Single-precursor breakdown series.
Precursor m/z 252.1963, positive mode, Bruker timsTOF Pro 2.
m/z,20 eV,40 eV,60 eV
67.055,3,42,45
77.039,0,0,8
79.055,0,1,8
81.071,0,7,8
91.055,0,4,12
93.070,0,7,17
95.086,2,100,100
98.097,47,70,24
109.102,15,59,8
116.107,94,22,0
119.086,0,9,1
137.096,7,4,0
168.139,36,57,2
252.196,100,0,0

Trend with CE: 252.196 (C15H26NO2+) dominant early, 95.086 (C7H11+) dominant late.
ADDUCT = [M+H]+
FRAGMENTS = 168.139 C10H18NO+, 116.107 C6H14NO+, 109.102 C8H13+, 98.097 C6H12N+, 95.086 C7H11+, 93.070 C7H9+, 91.055 C7H7+, 67.055 C5H7+
FORMULA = C15H25NO2
SMILES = CN(C(=O)CC1CC2CCC1C2)C1(CO)CCC1
NAME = 2-{bicyclo[2.2.1]heptan-2-yl}-N-[1-(hydroxymethyl)cyclobutyl]-N-methylacetamide
